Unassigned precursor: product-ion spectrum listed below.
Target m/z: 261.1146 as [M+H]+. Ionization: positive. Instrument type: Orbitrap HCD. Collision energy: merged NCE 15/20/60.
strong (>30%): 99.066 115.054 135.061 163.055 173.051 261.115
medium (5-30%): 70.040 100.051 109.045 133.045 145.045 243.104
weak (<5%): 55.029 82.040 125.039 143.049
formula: C13H13FN4O
smiles: O=C(NCc1ncn[nH]1)C1CC1c1ccc(F)cc1
